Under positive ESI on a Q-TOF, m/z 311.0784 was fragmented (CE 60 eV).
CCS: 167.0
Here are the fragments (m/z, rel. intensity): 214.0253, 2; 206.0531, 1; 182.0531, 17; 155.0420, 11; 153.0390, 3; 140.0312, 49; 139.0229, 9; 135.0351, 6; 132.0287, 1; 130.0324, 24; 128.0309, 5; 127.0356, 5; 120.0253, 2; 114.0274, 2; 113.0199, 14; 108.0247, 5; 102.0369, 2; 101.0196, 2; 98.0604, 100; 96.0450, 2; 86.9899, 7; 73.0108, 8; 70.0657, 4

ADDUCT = [M+H]+
FORMULA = C13H12F2N4OS
SMILES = CN1CCC(Sc2n[nH]c(-c3cc(F)cc(F)c3)n2)C1=O
NAME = 3-{[5-(3,5-difluorophenyl)-1H-1,2,4-triazol-3-yl]sulfanyl}-1-methylpyrrolidin-2-one
